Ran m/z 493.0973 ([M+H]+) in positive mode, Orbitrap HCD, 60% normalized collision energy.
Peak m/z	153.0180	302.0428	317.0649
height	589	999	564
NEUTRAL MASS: 492.0904
FRAGMENTS: 317.0649 C16H13O7+, 302.0428 C15H10O7+, 153.0180 C7H5O4+
NEUTRAL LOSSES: C6H8O6 (an anhydro-hexuronic acid) to 317.0649
FORMULA: C22H20O13
RDBE: 13
NAME: Isorhamnetin 3-glucuronide
SMILES: COc1cc(-c2oc3cc(O)cc(O)c3c(=O)c2OC2OC(C(=O)O)C(O)C(O)C2O)ccc1O
